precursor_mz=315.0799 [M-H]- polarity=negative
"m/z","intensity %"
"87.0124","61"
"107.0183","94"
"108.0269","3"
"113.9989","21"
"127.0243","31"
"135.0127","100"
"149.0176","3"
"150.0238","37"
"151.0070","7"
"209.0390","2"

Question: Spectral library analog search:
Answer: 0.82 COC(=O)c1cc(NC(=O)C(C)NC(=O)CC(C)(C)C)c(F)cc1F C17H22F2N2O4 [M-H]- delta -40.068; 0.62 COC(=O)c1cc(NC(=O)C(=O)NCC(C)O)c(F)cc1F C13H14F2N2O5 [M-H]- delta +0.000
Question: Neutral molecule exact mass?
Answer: 316.0871
Question: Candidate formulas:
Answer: C13H14F2N2O5 (+0.3 ppm), C17H17O4P (+2.3 ppm), C14H10F2N6O (-3.9 ppm); 67 CHNOPSFCl formulas within 10 ppm
Question: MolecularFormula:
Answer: C13H14F2N2O5
Question: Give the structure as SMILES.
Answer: COC(=O)c1cc(NC(=O)C(=O)NCCCO)c(F)cc1F
Question: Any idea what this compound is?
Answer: methyl 2,4-difluoro-5-{[(3-hydroxypropyl)carbamoyl]formamido}benzoate
Question: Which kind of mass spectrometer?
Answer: Bruker timsTOF Pro 2
Question: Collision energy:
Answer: 60 eV
Question: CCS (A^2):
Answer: 174.4
